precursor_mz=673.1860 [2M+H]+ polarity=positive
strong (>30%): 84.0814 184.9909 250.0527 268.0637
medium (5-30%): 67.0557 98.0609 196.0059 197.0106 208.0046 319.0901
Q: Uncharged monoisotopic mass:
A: 336.0892
Q: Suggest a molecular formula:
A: C14H16N4O4S
Q: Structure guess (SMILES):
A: O=C(O)c1ccccc1S(=O)(=O)N1CCCC(n2ccnn2)C1
Q: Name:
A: 2-{[3-(1H-1,2,3-triazol-1-yl)piperidin-1-yl]sulfonyl}benzoic acid
Q: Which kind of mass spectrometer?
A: Bruker timsTOF Pro 2
Q: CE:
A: 60 eV
Q: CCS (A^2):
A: 234.6
